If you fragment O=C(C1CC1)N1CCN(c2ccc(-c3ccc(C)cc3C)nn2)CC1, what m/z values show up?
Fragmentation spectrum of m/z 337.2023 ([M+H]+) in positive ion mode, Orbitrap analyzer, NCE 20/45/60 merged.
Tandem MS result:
m/z 337.202 <900> [C20H25N4O+], 269.176 <1000> [C16H21N4+], 252.150 <41> [C16H18N3+], 226.134 <248> [C14H16N3+], 200.118 <33> [C12H14N3+], 185.108 <36> [C12H13N2+], 183.092 <22> [C12H11N2+], 168.081 <23> [C12H10N+], 147.080 <62>, 138.091 <28> [C8H12NO+], 136.087 <32> [C7H10N3+], 119.085 <39>, 98.071 <35>, 83.060 <57> [C4H7N2+], 70.065 <69> [C4H8N+], 69.033 <193> [C4H5O+], 44.050 <45> [C2H6N+].
